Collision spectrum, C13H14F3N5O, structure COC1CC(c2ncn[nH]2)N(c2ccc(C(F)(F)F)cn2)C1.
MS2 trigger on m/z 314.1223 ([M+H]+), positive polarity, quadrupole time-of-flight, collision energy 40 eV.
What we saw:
213.063 999 C10H8F3N2+
187.048 844 C8H6F3N2+
120.056 624 C6H6N3+
219.074 449 C9H10F3N2O+
146.021 186 C6H3F3N+
163.048 163 C6H6F3N2+
245.090 145 C11H12F3N2O+
70.040 47 C2H4N3+
282.097 46 C12H11F3N5+
199.048 42 C9H6F3N2+
78.034 39 C5H4N+
186.053 34 C9H7F3N+
167.042 32 C8H5F2N2+
189.064 29 C8H8F3N2+
175.048 26 C7H6F3N2+
CCS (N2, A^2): 165.7
